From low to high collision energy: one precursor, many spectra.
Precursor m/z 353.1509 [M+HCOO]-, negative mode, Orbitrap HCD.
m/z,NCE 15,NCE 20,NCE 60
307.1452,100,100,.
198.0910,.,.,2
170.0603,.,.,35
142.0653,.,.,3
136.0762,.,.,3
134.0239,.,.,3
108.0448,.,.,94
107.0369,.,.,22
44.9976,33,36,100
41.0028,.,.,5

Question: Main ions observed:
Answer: 307.1452 C19H19N2O2-, 170.0603 C11H8NO-, 108.0448 C6H6NO-, 107.0369 C6H5NO-
Question: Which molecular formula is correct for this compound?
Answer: C19H20N2O2
Question: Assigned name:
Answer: N-(2-ETHOXYPHENYL)-3-(1H-INDOL-4-YL)PROPANAMIDE
Question: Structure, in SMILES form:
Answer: CCOc1ccccc1NC(=O)CCc1cccc2[nH]ccc12
